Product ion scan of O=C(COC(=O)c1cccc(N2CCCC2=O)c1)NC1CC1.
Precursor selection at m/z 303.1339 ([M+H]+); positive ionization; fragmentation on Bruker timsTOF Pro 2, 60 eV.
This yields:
BIG PEAKS (> 30 %)	160.0762 [C10H10NO+],132.0442 [C8H6NO+],117.0580 [C8H7N+],115.0537 [C9H7+],104.0495 [C7H6N+]
MID-SIZE PEAKS (5–30 %)	132.0813 [C9H10N+],131.0735 [C9H9N+],130.0651 [C9H8N+],118.0295 [C7H4NO+],105.0695,105.0586 [C7H7N+],105.0323 [C7H5O+],92.0501 [C6H6N+],91.0543 [C7H7+],90.0335 [C6H4N+],77.0382 [C6H5+]
Ion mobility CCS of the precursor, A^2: 171.3
